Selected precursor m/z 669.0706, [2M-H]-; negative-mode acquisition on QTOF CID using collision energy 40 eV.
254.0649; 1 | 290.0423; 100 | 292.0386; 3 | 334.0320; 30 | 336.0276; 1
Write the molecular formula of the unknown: C13H15ClFNO4S
